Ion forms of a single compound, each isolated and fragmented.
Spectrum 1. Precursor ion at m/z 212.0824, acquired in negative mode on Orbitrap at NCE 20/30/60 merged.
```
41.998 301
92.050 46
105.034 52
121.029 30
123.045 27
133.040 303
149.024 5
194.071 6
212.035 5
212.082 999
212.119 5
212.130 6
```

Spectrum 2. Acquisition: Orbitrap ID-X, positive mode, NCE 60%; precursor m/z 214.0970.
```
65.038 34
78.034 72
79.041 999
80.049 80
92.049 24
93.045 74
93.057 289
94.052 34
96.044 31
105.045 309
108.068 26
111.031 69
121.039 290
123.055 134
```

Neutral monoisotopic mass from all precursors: 213.0897 from 212.0824 as [M-H]-, 213.0897 from 214.0970 as [M+H]+.
Which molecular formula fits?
C12H11N3O
Structure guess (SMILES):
O=C(NNc1ccccc1)c1ccncc1
